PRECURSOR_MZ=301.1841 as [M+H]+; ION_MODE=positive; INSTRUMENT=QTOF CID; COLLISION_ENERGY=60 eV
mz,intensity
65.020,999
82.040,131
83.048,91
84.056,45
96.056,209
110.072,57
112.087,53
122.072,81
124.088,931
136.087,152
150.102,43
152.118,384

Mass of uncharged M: 300.1762
Elemental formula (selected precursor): C14H23F2N4O+
Major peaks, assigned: 152.118 C8H14N3+, 136.087 C7H10N3+, 96.056 C4H6N3+, 83.048 C5H7O+, 82.040 C3H4N3+
Write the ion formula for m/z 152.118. C8H14N3+
Which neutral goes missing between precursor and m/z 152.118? C6H9F2NO
What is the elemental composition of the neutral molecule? C14H22F2N4O
Equivalents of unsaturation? 5
Notes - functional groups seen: amide; piperidine
Identify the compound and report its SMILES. CCn1cnnc1C1CCCN(C(=O)C(C)(C)C(F)F)C1
